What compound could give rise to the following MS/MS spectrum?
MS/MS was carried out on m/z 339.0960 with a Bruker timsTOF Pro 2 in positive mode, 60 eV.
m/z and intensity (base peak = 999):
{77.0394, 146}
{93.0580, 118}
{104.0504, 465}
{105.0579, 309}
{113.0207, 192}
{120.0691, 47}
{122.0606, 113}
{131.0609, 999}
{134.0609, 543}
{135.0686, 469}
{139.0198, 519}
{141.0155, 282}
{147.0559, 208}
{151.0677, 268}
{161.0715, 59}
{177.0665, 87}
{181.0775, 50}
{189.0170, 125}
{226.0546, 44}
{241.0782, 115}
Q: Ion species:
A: [M+H]+
Q: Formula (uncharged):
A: C16H13F3N2O3
Q: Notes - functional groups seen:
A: amide, benzene ring, pyridine, aryl fluoride
Q: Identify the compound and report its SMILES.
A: O=C(Nc1cnc2c(c1)COCC2)c1c(F)cccc1OC(F)F
